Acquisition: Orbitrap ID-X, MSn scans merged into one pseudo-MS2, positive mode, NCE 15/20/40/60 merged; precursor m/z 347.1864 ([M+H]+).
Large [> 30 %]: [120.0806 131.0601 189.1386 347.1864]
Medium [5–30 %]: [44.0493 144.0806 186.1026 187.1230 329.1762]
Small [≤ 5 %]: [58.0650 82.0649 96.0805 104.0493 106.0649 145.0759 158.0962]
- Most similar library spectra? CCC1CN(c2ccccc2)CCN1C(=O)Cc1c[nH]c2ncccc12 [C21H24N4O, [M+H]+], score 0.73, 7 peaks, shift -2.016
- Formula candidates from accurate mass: C15H29F3O3S (+0.5 ppm), C21H22N4O (-0.7 ppm), C13H26N6O3S (+1.2 ppm), C11H28FN4O5P (+2.9 ppm), C10H25ClF2N8O (-4.8 ppm); 23 CHNOPSFCl formulas within 5 ppm
- Formula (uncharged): C21H22N4O
- NEUTRAL_LOSSES: H2O (water) to 329.1762
- Translate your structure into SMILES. [nH]1ncc2cc(CC(=O)N3CC4CN(c5ccccc5)CC4C3)ccc12
